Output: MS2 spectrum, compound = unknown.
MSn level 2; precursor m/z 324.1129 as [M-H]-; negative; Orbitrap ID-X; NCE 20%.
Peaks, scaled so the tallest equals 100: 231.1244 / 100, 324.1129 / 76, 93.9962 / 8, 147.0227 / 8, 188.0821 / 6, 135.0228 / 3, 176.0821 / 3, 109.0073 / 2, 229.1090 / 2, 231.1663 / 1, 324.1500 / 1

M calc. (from [M-H]-): 324.1129 + 1.0073 = 325.1202 Da
20 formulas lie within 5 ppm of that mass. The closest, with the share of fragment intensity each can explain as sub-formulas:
C10H17F2N5O5 +1.2 ppm, 78%
C13H19N5O3S -2.1 ppm, 99%
C13H16FN5O4 +4.7 ppm, 93%
Peak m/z 93.9962 is consistent with CH4NO2S-, a subformula of C13H19N5O3S but not of C13H16FN5O4.
Given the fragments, C13H19N5O3S is the most plausible formula (-2.1 ppm; RDBE 7).
Peak-by-peak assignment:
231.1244 C12H15N4O-, loss of CH3NO2S
147.0227 C4H7N2O2S-, loss of C9H11N3O
135.0228 C3H7N2O2S-, loss of C10H11N3O
93.9962 CH4NO2S-, loss of C12H14N4O
Cleaved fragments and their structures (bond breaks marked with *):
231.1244 *N1CCN(C(=O)c2ccnc(C3CC3)n2)CC1
147.0227 *N1CCN(S(*)(=O)=O)CC1
93.9962 *S(=O)(=O)NC
What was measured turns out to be n1ccc(C(=O)N2CCN(S(=O)(=O)NC)CC2)nc1C1CC1, i.e. C13H19N5O3S.
Caveat: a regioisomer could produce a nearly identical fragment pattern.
